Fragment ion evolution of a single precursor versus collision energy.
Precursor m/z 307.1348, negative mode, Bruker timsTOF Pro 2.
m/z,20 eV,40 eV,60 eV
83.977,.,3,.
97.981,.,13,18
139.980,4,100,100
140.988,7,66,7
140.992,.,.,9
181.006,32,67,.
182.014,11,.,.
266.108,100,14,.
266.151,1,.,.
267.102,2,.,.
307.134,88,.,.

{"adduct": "[M-H]-", "formula": "C13H20N6OS", "smiles": "Cc1nn2c(SCCC3CCCCN3C)nnc2nc1O"}
